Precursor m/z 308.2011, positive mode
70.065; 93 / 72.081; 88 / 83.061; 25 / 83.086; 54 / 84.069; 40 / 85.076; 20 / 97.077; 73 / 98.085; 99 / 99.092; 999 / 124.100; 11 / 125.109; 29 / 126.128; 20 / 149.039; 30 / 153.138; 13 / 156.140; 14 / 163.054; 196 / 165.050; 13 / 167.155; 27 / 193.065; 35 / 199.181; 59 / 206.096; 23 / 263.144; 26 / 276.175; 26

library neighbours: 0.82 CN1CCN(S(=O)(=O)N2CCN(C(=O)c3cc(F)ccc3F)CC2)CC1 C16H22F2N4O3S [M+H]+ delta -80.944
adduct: [M+H]+
candidate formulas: C11H23F2N7O (+2.0 ppm), C13H29N3O3S (+2.8 ppm), C16H25F4N (+4.9 ppm); 12 CHNOPSFCl formulas within 10 ppm
formula: C13H29N3O3S
fragments: 99.092 C5H11N2+; 98.085 C5H10N2+; 70.065 C4H8N+
smiles: COCC(CN1CCN(S(=O)(=O)N(C)C)CC1)C(C)C
instrument: Bruker timsTOF Pro 2
collision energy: 40 eV
ccs: 172.2
